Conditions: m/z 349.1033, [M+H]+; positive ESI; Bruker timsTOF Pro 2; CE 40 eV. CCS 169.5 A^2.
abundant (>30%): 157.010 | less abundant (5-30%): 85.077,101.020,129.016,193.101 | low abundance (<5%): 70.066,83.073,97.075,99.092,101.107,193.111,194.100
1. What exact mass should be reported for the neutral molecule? 348.0955
2. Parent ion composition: C14H19F2N2O4S+
3. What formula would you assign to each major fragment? 193.101 C7H17N2O2S+; 157.010 C7H3F2O2+; 101.020 C5H3F2+
4. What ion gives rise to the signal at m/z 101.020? C5H3F2+
5. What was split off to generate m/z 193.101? C7H2F2O2
6. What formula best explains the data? C14H18F2N2O4S
7. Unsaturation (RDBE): 6
8. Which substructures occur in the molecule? amide; phenol; sulfonamide; benzene ring; piperazine; aryl fluoride
9. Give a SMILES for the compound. CCS(=O)(=O)N1CCN(C(=O)c2cc(F)cc(F)c2O)C(C)C1
